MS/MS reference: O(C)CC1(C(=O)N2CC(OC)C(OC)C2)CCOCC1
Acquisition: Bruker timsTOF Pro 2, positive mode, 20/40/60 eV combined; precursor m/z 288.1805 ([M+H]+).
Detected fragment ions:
strong (>30%): 97.065 [C6H9O+]
medium (5-30%): 67.054 [C5H7+] 79.054 [C6H7+] 129.092 [C7H13O2+] 144.102 [C7H14NO2+] 157.086 [C8H13O3+] 256.155 [C13H22NO4+] 288.181 [C14H26NO5+]
